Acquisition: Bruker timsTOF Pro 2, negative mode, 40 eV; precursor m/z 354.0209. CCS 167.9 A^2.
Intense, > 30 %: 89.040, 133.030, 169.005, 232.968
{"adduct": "[M-H]-", "formula": "C15H14ClNO5S", "smiles": "N(C)(c1ccc(O)cc1)S(=O)(=O)c1cc(C(=O)O)cc(C)c1Cl"}
